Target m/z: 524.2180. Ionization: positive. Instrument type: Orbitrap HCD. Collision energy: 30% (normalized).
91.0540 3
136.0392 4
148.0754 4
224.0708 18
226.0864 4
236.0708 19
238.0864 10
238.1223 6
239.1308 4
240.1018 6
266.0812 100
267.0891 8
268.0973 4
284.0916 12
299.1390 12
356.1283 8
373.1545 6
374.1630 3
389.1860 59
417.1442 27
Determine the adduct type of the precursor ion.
[M+H]+
Monoisotopic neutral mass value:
523.2107
What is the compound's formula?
C31H29N3O5
Assigned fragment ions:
417.1442 C24H21N2O5+, 389.1860 C24H25N2O3+, 266.0812 C16H12NO3+, 236.0708 C15H10NO2+, 224.0708 C14H10NO2+
Likely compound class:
Diazanaphthalenes / Benzodiazines
Annotated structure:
COc1ccc(C2Nc3cccc(O)c3C(=O)N2Cc2ccccc2)cc1COc1ccc(NC(C)=O)cc1
